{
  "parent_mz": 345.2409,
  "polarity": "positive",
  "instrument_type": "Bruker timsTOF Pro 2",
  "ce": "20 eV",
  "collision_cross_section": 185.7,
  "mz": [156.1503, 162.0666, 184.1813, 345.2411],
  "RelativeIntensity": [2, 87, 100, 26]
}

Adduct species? [M+H]+. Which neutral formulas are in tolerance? C20H31F3O (+2.7 ppm), C18H28N6O (+3.4 ppm), C15H32N6OS (-6.4 ppm); 17 CHNOPSFCl formulas within 10 ppm. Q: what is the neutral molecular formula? C18H28N6O. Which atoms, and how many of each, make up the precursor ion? C18H29N6O+. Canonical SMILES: CCN1CCN(C2CCN(C(=O)Nc3cnc(C4CC4)nc3)C2)CC1.
